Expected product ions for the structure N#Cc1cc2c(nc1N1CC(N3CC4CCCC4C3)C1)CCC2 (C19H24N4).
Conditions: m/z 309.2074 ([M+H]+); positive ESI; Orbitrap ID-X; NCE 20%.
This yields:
peakList <- data.frame(mz = c(124.112, 150.128, 198.103, 200.118, 309.208),
  intensity = c(16.1, 9.0, 5.1, 5.5, 100.0),
  ion = c("C8H14N+", "C10H16N+", "C12H12N3+", "C12H14N3+", "C19H25N4+"))
